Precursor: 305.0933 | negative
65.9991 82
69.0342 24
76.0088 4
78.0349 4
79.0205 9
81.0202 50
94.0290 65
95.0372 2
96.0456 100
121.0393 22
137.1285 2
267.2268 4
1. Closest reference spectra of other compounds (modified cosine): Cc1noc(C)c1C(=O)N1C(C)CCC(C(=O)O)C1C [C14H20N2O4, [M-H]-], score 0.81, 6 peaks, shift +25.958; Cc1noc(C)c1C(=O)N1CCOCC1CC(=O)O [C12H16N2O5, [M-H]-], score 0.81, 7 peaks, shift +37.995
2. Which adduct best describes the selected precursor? [M-H]-
3. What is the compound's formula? C15H15FN2O4
4. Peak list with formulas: 121.0393 C6H5N2O-; 96.0456 C5H6NO-; 94.0290 C5H4NO-; 78.0349 C5H4N-; 65.9991 C3NO-
5. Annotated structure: c1(C(=O)NCC(C(=O)O)c2ccc(F)cc2)c(C)noc1C
6. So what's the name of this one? 3-[(3,5-dimethyl-1,2-oxazol-4-yl)formamido]-2-(4-fluorophenyl)propanoic acid
7. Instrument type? Bruker timsTOF Pro 2
8. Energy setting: 60 eV
9. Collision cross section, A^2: 245.4
